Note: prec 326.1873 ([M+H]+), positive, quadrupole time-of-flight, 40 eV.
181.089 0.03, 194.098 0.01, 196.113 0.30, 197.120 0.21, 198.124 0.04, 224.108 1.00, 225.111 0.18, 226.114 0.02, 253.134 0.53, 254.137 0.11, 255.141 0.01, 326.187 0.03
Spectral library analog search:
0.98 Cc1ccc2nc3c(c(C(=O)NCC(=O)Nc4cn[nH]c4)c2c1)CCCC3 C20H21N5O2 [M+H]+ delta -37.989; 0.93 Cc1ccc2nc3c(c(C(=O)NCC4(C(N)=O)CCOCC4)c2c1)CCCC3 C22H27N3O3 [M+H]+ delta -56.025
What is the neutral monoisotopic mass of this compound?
325.1790
Which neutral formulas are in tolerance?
C10H25FN7O2P (+2.7 ppm), C19H23N3O2 (+3.1 ppm), C9H21F2N9O2 (+4.3 ppm); 27 CHNOPSFCl formulas within 10 ppm
Which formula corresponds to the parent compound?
C19H23N3O2
Rings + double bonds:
10
Report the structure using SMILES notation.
CCNC(=O)CNC(=O)c1c2c(nc3ccc(C)cc13)CCCC2
